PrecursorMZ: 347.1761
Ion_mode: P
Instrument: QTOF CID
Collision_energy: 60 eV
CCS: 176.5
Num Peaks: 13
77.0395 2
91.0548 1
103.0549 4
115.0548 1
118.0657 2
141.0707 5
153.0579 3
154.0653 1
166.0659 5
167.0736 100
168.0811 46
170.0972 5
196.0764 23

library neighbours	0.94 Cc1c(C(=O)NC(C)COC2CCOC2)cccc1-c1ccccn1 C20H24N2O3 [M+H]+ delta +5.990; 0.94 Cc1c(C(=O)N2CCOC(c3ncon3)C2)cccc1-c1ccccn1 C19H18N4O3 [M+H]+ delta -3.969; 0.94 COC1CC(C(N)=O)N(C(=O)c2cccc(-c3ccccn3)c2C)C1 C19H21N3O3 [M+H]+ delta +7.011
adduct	[M+H]+
formula	C22H22N2O2
fragments	196.0764 C13H10NO+, 170.0972 C12H12N+, 168.0811 C12H10N+, 167.0736 C12H9N+, 166.0659 C12H8N+, 103.0549 C8H7+
diagnostic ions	77.0395 = phenyl
smiles	COC(C)c1cccc(NC(=O)c2cccc(-c3ccccn3)c2C)c1
name	N-[3-(1-methoxyethyl)phenyl]-2-methyl-3-(pyridin-2-yl)benzamide
